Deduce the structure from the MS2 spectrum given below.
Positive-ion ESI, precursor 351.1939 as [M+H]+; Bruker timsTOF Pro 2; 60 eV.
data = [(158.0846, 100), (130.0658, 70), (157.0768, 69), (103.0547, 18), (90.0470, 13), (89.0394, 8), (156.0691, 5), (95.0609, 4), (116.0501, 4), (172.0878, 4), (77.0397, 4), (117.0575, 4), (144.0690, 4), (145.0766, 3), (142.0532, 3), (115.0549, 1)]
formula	C19H22N6O
smiles	Cn1nccc1C1NC(=O)CCC1NCc1ccc(-n2ccnc2)cc1
name	(5R,6R)-5-({[4-(1H-imidazol-1-yl)phenyl]methyl}amino)-6-(1-methyl-1H-pyrazol-5-yl)piperidin-2-one
